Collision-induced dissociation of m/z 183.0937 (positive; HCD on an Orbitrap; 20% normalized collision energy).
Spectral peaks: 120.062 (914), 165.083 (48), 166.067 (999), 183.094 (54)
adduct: [M+H]+
formula: C6H12F2N2O2
smiles: NCCCC(N)(C(=O)O)C(F)F
name: Eflornithine
